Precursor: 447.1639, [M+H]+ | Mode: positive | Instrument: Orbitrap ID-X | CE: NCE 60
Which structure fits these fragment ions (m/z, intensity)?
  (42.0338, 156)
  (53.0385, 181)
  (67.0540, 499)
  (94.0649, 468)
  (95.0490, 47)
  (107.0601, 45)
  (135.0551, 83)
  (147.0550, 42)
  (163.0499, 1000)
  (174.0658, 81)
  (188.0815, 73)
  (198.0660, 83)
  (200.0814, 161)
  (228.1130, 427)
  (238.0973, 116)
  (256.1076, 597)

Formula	C22H21F3N4O3
Smiles	COc1ccc(C(F)(F)F)cc1NC(=O)C1CCCN(c2ccc(-c3ccco3)nn2)C1
